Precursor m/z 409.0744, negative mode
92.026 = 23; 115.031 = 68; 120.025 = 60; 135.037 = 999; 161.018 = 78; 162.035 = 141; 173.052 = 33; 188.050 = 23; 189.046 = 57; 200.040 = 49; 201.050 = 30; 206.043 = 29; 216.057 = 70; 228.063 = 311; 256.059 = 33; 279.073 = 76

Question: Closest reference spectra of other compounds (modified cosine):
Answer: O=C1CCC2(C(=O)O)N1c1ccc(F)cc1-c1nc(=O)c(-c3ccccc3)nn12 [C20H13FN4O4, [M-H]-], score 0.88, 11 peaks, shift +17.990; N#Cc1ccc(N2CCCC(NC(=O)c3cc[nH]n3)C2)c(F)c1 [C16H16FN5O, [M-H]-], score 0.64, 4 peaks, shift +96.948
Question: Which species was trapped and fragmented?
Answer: [M-H]-
Question: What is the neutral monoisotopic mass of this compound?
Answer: 410.0827
Question: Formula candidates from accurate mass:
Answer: C20H12F2N4O4 (-2.4 ppm), C24H20Cl2O2 (-5.8 ppm), C10H24ClN4O7PS (+6.1 ppm), C20H15FN4O3S (-7.8 ppm); 248 CHNOPSFCl formulas within 10 ppm
Question: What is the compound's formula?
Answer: C20H12F2N4O4
Question: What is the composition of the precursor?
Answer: C20H11F2N4O4-
Question: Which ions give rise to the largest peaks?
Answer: 120.025 C7H3FN-
Question: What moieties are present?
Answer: carboxylic acid, lactam, benzene ring, aryl fluoride
Question: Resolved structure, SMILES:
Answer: O=C1CCC2(C(=O)O)N1c1ccc(F)cc1-c1nc(=O)c(-c3ccc(F)cc3)nn12
Question: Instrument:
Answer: Bruker timsTOF Pro 2
Question: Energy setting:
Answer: 60 eV
Question: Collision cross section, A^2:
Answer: 268.5
